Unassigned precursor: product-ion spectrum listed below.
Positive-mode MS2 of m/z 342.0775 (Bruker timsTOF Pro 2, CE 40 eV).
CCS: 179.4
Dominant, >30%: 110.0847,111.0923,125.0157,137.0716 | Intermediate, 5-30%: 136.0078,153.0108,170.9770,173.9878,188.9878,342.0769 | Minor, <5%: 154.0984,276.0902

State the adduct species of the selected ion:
[M+H]+
If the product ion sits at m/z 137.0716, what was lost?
C8H9Cl2NO
What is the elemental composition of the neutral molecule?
C15H17Cl2N3O2
What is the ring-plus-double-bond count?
8
Structure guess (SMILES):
n1(C)nc(C)c(C(=O)NC(CO)c2c(Cl)cccc2Cl)c1C
